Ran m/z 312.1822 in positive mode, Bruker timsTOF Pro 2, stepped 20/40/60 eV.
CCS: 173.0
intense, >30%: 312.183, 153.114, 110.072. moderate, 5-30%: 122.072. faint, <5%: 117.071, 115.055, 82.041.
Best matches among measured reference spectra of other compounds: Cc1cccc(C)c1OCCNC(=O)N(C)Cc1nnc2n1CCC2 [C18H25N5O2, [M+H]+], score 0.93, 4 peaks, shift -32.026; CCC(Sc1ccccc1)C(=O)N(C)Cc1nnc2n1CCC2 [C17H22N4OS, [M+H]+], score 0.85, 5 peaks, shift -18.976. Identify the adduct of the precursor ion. [M+H]+. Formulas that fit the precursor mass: C17H21N5O (+1.0 ppm), C14H30FNOS2 (-1.2 ppm), C14H27F2NO2S (+6.0 ppm), C13H27ClFN3O2 (-8.5 ppm); 20 CHNOPSFCl formulas within 10 ppm. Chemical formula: C17H21N5O. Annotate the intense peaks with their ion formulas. 153.114 C7H13N4+; 122.072 C6H8N3+; 110.072 C5H8N3+. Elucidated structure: C=C(CNC(=O)N(C)Cc1nnc2n1CCC2)c1ccccc1.
